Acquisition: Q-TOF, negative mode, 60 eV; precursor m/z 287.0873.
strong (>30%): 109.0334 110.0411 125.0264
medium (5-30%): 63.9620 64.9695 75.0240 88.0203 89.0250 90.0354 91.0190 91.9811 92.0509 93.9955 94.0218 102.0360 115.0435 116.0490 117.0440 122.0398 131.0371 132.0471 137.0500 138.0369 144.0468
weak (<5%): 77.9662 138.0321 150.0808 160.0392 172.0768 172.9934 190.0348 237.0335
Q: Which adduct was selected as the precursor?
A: [M-H]-
Q: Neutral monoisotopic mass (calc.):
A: 288.0944
Q: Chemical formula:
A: C12H17FN2O3S
Q: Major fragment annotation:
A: 122.0398 C7H5FN-; 110.0411 C6H5FN-; 63.9620 O2S-
Q: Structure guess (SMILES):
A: CNS(=O)(=O)c1ccc(NC2CCCC2O)c(F)c1
Q: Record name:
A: 3-fluoro-4-[(2-hydroxycyclopentyl)amino]-N-methylbenzene-1-sulfonamide
